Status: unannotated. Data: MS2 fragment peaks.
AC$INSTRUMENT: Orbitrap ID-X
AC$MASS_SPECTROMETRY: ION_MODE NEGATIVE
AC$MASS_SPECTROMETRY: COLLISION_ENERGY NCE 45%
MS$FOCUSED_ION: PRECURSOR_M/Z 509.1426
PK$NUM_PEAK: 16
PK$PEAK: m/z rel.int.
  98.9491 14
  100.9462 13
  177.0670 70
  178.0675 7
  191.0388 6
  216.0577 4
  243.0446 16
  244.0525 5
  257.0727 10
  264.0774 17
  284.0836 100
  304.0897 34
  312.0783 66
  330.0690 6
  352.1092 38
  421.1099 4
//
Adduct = [M-H]-
Formula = C26H21F3N4O4
Smiles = O=C(Nc1cc(Oc2cc(F)c(NC(=O)C3(C(=O)Nc4ccc(F)cc4)CC3)cc2F)ccn1)C1CC1
Name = Altiratinib
